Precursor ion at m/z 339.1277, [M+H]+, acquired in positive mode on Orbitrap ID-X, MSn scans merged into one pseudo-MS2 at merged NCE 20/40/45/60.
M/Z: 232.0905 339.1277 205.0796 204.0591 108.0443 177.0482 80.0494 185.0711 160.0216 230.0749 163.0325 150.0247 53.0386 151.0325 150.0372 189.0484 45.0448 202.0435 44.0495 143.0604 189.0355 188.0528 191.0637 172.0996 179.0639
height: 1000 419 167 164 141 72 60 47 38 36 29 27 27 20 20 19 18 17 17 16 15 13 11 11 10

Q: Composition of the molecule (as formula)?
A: C18H18N4OS
Q: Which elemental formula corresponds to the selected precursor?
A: C18H19N4OS+
Q: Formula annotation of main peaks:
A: 232.0905 C12H14N3S+, 204.0591 C10H10N3S+, 108.0443 C6H6NO+
Q: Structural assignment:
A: c12ncccc1CN(c1ncnc3sc4c(c13)CCCC4)CCO2
